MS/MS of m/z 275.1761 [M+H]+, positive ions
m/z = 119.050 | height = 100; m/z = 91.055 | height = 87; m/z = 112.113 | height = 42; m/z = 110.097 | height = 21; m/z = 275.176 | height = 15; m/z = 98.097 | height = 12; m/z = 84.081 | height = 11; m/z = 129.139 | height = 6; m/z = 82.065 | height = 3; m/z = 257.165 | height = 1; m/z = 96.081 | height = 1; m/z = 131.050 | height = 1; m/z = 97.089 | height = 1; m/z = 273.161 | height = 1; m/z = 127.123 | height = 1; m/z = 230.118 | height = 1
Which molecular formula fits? C16H22N2O2. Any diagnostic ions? 91.055 = benzyl/tropylium. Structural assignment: CCN1CCC(CNC(=O)C2COc3ccccc32)C1. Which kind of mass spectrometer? Bruker timsTOF Pro 2. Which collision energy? 40 eV. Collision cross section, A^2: 162.8.
